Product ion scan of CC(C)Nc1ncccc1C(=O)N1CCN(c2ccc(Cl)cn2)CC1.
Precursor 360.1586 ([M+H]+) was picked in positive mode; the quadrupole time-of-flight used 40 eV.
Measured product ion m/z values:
# mass	Rel. Int.
145.0766	100
163.0873	55
121.0403	32
93.0453	7
123.0561	3
198.0800	3
155.0380	2
